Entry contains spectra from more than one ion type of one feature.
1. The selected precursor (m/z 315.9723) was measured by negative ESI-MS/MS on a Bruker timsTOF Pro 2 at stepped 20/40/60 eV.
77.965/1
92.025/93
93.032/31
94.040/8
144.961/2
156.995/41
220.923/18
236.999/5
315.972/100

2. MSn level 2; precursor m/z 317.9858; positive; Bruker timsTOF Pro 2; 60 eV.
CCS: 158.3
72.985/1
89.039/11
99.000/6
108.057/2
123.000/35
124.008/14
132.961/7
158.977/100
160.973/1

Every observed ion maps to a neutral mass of 316.9796 from 315.9723 as [M-H]-; 316.9785 from 317.9858 as [M+H]+.
{"formula": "C11H9Cl2N3O2S", "fragments": "from the [M+H]+ precursor, 124.008 C7H5Cl+, 123.000 C7H4Cl+, 89.039 C7H5+", "name": "1-(2,4-dichlorophenyl)-N-(pyrimidin-2-yl)methanesulfonamide", "smiles": "O=S(=O)(Cc1ccc(Cl)cc1Cl)Nc1ncccn1"}
